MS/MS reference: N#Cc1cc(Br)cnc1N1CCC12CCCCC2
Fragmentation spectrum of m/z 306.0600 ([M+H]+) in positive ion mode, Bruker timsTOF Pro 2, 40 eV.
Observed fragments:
67.0547	32
104.0370	21
109.1019	34
131.0484	28
155.9447	191
180.9402	26
182.9557	371
197.9668	49
209.9666	999
